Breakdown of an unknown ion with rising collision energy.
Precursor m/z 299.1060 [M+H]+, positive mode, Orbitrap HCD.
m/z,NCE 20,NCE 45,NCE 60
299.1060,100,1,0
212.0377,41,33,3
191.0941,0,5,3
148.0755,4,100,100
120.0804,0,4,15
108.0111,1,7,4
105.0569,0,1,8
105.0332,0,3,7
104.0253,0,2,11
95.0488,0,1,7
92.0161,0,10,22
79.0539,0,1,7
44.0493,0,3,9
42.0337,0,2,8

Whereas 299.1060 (C13H19N2O4S+) is the most intense fragment under gentle conditions, 148.0755 (C9H10NO+) prevails under harsh ones.
Annotate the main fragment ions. 212.0377 C9H10NO3S+, 148.0755 C9H10NO+, 120.0804 C8H10N+, 104.0253 C7H4O+, 92.0161 C2H6NOS+. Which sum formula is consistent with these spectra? C13H18N2O4S. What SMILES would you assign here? CN(C)S(=O)(=O)c1ccc(C(=O)N2CC(CO)C2)cc1.
